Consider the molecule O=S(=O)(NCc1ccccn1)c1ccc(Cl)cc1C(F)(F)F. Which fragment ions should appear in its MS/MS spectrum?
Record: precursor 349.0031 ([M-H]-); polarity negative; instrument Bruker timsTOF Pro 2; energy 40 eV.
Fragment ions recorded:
63.962:2% "O2S-";111.000:4%;178.987:100% "C7H3ClF3-";209.051:8%;245.028:58%
CCS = 168.6
